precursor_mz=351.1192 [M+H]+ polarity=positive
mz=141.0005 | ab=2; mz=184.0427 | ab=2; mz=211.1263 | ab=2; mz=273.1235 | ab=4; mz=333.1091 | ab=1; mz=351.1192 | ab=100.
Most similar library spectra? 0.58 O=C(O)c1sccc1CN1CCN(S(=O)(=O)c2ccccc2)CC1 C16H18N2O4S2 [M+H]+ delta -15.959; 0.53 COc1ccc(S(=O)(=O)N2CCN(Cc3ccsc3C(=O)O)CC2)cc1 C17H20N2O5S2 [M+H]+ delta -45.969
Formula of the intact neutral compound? C17H22N2O2S2
Please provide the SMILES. CC(C)c1csc(C2CCCN(Cc3ccsc3C(=O)O)C2)n1
Instrument: Orbitrap ID-X
CE: 20% (normalized)
